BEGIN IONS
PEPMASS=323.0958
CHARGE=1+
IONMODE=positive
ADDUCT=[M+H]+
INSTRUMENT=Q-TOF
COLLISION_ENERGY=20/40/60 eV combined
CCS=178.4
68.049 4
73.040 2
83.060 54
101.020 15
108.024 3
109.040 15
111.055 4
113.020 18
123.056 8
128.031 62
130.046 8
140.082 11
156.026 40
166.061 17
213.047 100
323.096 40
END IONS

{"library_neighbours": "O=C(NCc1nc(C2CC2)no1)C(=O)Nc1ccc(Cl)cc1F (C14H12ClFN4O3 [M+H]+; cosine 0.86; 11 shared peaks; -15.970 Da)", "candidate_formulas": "C14H12F2N4O3 (+2.4 ppm), C16H18O5S (+3.2 ppm), C14H21ClFO3P (-4.9 ppm); 70 CHNOPSFCl formulas within 10 ppm", "formula": "C14H12F2N4O3", "fragments": "213.047 C9H7F2N2O2+, 128.031 C6H4F2N+, 83.060 C4H7N2+", "smiles": "O=C(NCc1nc(C2CC2)no1)C(=O)Nc1cc(F)cc(F)c1", "name": "N-[(3-cyclopropyl-1,2,4-oxadiazol-5-yl)methyl]-N'-(3,5-difluorophenyl)ethanediamide"}
